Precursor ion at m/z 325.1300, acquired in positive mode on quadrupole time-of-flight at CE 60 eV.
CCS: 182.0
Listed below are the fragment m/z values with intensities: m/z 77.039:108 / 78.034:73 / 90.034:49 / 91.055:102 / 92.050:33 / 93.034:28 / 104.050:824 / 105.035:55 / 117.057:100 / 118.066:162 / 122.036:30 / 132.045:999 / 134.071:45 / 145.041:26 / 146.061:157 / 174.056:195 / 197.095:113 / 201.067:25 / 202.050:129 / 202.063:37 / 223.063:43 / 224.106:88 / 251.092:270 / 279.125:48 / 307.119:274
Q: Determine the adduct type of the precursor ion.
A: [M+H]+
Q: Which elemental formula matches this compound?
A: C17H16N4O3
Q: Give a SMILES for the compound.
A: O=C(Nc1cc2n(n1)CCC2)c1cccc(N2C(=O)CCC2=O)c1
